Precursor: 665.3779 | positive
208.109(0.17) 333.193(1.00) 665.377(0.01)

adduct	[2M+H]+
formula	C17H24N4O3
fragments	333.193 C17H25N4O3+, 208.109 C10H14N3O2+
groups	amide, urea, pyridine, piperazine
smiles	C1CN(C(=O)c2ccc(O)nc2)CCN1C(=O)NC1CCCCC1
instrument	Bruker timsTOF Pro 2
collision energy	20 eV
ccs	246.8
